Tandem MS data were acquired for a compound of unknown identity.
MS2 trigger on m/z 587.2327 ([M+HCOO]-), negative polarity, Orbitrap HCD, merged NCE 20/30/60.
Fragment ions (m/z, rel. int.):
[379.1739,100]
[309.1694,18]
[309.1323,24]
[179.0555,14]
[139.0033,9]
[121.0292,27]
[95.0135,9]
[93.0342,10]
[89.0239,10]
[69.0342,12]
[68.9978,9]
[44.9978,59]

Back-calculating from [M+HCOO]-, 587.2327 - 44.9982 yields a neutral mass of 542.2345 Da.
Note: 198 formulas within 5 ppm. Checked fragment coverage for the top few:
C23H38N6O5S2 0.0 ppm, 100%
C25H41F3O5S2 -0.5 ppm, 100%
C23H30N10O6 -0.9 ppm, 100%
C26H38O12 -3.4 ppm, 100%
Rather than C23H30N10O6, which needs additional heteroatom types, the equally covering C26H38O12 is selected (-3.4 ppm, RDBE 8).
Fragment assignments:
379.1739 C20H27O7-, loss of C7H12O7
309.1694 C17H25O5-, loss of C10H14O9
309.1323 C16H21O6-, loss of C11H18O8
179.0555 C6H11O6-, loss of C21H28O8
121.0292 C7H5O2-, loss of C20H34O12
69.0342 C4H5O-, loss of C23H34O13
44.9978 CHO2-, loss of C26H38O12
Interpreted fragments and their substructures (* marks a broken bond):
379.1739 *OC1OC=C2C(=O)OC3CC(C(C)CO)C(COC(=O)CC2C1=CC)C3C
309.1323 *OC=C1C(=O)OC2CC(C(C)CO)C(COC(=O)CC1*)C2C
179.0555 *OC1OC(CO)C(O)C(O)C1O
What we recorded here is Jasminin, with formula C26H38O12 and SMILES CC=C1C(OC2OC(CO)C(O)C(O)C2O)OC=C2C(=O)OC3CC(C(C)CO)C(COC(=O)CC21)C3C.
From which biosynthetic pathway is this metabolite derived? Terpenoids > Monoterpenoids > Secoiridoid monoterpenoids
Where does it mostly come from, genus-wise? Jasminum
